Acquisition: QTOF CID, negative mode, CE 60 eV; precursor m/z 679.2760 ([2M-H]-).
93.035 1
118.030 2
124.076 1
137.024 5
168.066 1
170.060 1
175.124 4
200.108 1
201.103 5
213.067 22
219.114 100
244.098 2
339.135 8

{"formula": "C19H20N2O4", "precursor_ion": "C38H39N4O8-", "fragments": "339.135 C19H19N2O4-; 213.067 C12H9N2O2-; 201.103 C12H13N2O-; 137.024 C7H5O3-", "smiles": "O=C(NC1CCC(C(=O)O)CC1)c1ccccc1Oc1cccnc1", "name": "4-[2-(pyridin-3-yloxy)benzamido]cyclohexane-1-carboxylic acid"}
